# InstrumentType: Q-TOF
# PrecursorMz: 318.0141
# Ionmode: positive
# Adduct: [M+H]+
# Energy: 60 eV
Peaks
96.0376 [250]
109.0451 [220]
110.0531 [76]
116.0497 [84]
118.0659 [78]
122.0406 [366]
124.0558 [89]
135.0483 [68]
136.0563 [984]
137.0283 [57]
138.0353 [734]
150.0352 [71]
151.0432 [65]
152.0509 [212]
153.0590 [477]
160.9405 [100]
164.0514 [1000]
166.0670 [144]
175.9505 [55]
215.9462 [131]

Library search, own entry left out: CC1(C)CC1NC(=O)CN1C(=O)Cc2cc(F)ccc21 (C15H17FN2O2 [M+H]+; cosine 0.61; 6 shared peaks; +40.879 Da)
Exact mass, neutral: 317.0063
Suggest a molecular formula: C12H13BrFNO3
Detected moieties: amide; benzene ring; aryl fluoride; aryl bromide
Tentative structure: CCOCC(=O)N1CCOc2cc(F)c(Br)cc21
